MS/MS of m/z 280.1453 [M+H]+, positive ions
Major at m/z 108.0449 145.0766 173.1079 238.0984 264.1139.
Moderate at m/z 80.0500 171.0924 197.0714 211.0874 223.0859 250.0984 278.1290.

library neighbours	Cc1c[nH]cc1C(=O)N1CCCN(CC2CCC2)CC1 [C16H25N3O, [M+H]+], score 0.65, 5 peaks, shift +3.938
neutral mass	279.1372
candidate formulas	C9H19ClFN7 (+2.1 ppm), C17H17N3O (+3.1 ppm), C16H22ClNO (-3.5 ppm), C12H23FNO3P (-6.9 ppm); 15 CHNOPSFCl formulas within 10 ppm
formula	C17H17N3O
fragments	264.1139 C16H14N3O+; 238.0984 C14H12N3O+; 173.1079 C11H13N2+; 145.0766 C9H9N2+; 108.0449 C6H6NO+
smiles	O=C(c1cccnc1)N1CCN(C2CC2)c2ccccc21
instrument	Bruker timsTOF Pro 2
collision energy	40 eV
ccs	169.1
